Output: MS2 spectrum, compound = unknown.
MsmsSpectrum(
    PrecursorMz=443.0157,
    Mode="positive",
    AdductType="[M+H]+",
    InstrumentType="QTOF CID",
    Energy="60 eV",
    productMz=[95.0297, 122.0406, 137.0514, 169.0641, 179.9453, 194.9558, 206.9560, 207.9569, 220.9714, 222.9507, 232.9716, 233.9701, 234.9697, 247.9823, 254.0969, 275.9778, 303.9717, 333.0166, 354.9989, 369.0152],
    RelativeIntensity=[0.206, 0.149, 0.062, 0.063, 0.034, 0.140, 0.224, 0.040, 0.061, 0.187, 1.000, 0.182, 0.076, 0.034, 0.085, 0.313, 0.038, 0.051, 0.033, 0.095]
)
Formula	C19H12BrFN4O3
Smiles	O=C(O)CCc1nc2ccc(Br)cc2c2nc(=O)c(-c3ccc(F)cc3)nn12
Name	3-[10-bromo-3-(4-fluorophenyl)-2-oxo-2H-[1,2,4]triazino[2,3-c]quinazolin-6-yl]propanoic acid
